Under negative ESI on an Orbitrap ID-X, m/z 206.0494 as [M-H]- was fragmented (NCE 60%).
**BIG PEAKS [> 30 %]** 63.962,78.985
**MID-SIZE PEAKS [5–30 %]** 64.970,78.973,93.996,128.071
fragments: 78.985 CH3O2S-, 64.970 HO2S-, 63.962 O2S-
formula: C7H13NO4S
rdbe: 2
smiles: CS(=O)(=O)N1CCC(C(=O)O)CC1
